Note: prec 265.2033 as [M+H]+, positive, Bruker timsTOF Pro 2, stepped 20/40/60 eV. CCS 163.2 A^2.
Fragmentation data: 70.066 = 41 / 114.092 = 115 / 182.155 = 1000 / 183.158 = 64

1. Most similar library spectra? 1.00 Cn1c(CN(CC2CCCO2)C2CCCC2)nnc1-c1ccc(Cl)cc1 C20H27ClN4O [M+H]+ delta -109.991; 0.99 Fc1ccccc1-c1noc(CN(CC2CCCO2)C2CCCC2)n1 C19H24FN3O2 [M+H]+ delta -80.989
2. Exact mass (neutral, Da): 264.1950
3. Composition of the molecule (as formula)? C14H24N4O
4. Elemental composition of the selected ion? C14H25N4O+
5. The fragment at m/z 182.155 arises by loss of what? C3H5N3
6. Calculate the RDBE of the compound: 5
7. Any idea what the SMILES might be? Cn1cnnc1CN(CC1CCCO1)C1CCCC1
